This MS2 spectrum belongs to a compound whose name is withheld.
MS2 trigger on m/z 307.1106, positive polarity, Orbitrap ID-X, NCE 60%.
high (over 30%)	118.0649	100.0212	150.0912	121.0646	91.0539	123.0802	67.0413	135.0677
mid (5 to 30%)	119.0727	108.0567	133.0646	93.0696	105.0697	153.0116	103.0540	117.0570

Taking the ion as [M+H]+, the neutral mass is 307.1106 - 1.0073 = 306.1033 Da.
Got 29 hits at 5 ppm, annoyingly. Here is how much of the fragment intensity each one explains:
C10H19ClN6OS +1.2 ppm, 100%
C15H18N2O3S -1.6 ppm, 100%
C9H19N6O2PS +1.8 ppm, 100%
C8H15FN8O2S +3.4 ppm, 100%
Result: C15H18N2O3S (-1.6 ppm, RDBE 8). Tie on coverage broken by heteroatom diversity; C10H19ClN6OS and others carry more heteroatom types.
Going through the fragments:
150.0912 C9H12NO+, loss of C6H7NO2S
135.0677 C8H9NO+, loss of C7H10NO2S
123.0802 C8H11O+, loss of C7H8N2O2S
121.0646 C8H9O+, loss of C7H10N2O2S
118.0649 C8H8N+, loss of C7H11NO3S
100.0212 C4H6NS+, loss of C11H13NO3
91.0539 C7H7+, loss of C8H12N2O3S; benzyl/tropylium
Formula C15H18N2O3S - structure COc1cccc(C(CNC(=O)Nc2cccs2)OC)c1.
Isomeric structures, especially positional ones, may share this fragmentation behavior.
